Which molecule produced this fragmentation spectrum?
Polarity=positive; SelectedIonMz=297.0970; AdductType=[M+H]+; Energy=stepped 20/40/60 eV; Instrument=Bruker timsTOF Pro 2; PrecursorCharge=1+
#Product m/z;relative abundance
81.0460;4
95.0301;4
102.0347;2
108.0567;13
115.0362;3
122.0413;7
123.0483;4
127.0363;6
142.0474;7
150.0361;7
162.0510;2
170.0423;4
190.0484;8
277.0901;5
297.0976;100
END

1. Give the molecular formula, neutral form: C13H11F3N4O
2. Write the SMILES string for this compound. c1(C2CC2)cc(C(F)(F)F)c(=O)n(Cc2ncccn2)n1
3. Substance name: 6-cyclopropyl-2-[(pyrimidin-2-yl)methyl]-4-(trifluoromethyl)-2,3-dihydropyridazin-3-one
